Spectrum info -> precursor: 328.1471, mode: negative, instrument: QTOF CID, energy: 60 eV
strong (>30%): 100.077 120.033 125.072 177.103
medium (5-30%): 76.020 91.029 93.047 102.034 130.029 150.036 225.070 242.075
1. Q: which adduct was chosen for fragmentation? [M-H]-
2. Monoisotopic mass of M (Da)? 329.1540
3. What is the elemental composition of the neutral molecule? C18H20FN3O2
4. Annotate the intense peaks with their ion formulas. 242.075 C13H9FN3O-; 177.103 C10H13N2O-; 150.036 C8H5FNO-; 130.029 C8H4NO-; 120.033 C6H4N2O-; 100.077 C5H10NO-; 91.029 C5H3N2-; 76.020 C5H2N-
5. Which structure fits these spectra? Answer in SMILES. Cc1ccc(F)cc1NC(=O)c1ccc(NC(=O)C(C)(C)C)nc1
6. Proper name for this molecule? 6-(2,2-dimethylpropanamido)-N-(5-fluoro-2-methylphenyl)pyridine-3-carboxamide
